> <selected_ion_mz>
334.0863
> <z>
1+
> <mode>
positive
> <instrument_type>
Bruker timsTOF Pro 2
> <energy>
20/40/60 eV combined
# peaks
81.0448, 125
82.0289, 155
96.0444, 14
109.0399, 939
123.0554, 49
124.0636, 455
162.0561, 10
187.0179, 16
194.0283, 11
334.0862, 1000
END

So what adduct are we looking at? [M+H]+. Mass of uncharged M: 333.0783. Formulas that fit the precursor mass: C15H15N3O4S (+2.1 ppm), C10H13ClF5N5 (+3.2 ppm), C8H15F3N5O4P (-7.1 ppm); 76 CHNOPSFCl formulas within 10 ppm. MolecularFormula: C15H15N3O4S. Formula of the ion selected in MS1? C15H16N3O4S+. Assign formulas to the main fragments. 124.0636 C6H8N2O+; 109.0399 C5H5N2O+; 81.0448 C4H5N2+. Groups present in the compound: lactam; methoxy; sulfonamide; benzene ring; pyridine. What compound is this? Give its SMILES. COc1ccc(NS(=O)(=O)c2ccc3c(c2)CC(=O)N3C)cn1.
